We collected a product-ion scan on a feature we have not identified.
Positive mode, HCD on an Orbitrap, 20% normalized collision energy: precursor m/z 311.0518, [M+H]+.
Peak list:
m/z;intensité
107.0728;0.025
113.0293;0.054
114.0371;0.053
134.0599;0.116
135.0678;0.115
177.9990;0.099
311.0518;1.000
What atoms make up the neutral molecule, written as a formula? C13H14N2O3S2
Structural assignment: N(c1ccc2c(c1)COC2)S(=O)(=O)c1sc(C)nc1C
